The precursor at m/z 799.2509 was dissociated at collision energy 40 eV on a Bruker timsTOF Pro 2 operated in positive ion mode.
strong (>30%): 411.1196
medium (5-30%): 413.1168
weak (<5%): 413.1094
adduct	[2M+Na]+
formula	C19H21ClN4O3
